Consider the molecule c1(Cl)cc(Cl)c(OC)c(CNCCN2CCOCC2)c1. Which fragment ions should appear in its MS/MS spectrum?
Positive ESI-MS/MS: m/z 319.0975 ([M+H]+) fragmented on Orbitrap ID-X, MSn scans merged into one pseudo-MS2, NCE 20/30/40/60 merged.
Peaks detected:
big peaks [30-100%]: [114.091 / 188.987]
mid-size peaks [5-30%]: [42.034 / 70.065 / 84.081 / 84.960 / 89.038 / 98.999 / 122.999 / 125.015 / 158.976 / 232.029 / 319.097]
small peaks [0-5%]: [124.007 / 160.992]
